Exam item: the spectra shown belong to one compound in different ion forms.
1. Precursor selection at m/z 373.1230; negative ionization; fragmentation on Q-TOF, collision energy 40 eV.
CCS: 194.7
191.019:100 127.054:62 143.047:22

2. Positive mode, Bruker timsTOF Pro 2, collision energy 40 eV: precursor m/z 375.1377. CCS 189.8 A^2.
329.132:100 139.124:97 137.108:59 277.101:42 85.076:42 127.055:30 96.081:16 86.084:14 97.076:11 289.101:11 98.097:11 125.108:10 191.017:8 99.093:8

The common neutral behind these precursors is 374.1303 from 373.1230 as [M-H]-; 374.1304 from 375.1377 as [M+H]+.
What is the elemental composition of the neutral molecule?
C19H22N2O4S
Which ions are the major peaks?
from the [M+H]+ precursor, 329.132 C18H21N2O2S+; 277.101 C14H17N2O2S+; 139.124 C8H15N2+; 137.108 C8H13N2+; 85.076 C4H9N2+
Identify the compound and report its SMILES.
O=C(O)C(C1CC1)N1CCN(S(=O)(=O)c2ccc3ccccc3c2)CC1
